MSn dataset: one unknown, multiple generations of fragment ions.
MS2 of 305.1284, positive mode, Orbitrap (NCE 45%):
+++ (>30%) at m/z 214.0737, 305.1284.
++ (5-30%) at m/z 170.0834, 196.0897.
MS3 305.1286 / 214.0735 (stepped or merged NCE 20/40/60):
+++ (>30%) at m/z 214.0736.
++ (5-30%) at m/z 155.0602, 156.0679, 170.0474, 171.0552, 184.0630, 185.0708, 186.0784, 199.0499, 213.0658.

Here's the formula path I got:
C19H17N2O2+, minus C7H7 gives C12H10N2O2+
Which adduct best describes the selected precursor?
[M+H-H2O]+
Molecular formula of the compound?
C19H18N2O3
Putative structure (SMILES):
Cn1ccnc1CC(O)(c1ccccc1)c1ccc2c(c1)OCO2
